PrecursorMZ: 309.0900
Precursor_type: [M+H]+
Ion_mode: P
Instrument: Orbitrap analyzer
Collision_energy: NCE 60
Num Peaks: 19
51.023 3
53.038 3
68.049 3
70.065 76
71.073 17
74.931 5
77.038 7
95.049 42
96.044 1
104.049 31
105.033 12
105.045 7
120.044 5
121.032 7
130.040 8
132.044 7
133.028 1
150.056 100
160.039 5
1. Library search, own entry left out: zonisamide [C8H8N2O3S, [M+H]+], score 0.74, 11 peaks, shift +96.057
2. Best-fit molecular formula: C14H16N2O4S
3. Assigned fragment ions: 132.044 C8H6NO+, 121.032 C4H9O2S+, 120.044 C7H6NO+, 104.049 C7H6N+, 95.049 C6H7O+, 77.038 C6H5+, 71.073 C4H9N+, 70.065 C4H8N+
4. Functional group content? amide, sulfone, benzene ring, pyrrolidine
5. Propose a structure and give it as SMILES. CS(=O)(=O)C1CCN(C(=O)Cc2noc3ccccc23)C1
6. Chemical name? 2-(1,2-benzoxazol-3-yl)-1-(3-methanesulfonylpyrrolidin-1-yl)ethan-1-one
